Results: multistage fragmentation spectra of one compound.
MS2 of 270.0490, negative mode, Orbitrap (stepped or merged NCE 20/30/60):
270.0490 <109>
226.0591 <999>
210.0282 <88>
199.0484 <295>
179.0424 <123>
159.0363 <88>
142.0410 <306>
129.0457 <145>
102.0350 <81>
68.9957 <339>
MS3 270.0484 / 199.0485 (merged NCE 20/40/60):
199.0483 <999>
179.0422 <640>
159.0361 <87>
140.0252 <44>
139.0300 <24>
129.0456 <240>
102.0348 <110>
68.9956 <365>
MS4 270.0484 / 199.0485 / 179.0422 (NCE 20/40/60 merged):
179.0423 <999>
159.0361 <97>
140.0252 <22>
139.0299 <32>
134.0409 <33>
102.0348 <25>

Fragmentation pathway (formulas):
C11H7F3N3O2-, minus C2HNO2 gives C9H6F3N2-, minus FH gives C9H5F2N2-
Ion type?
[M-H]-
Q: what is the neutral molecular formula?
C11H8F3N3O2
Which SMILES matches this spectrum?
O=C(O)CNc1nc(C(F)(F)F)nc2ccccc12
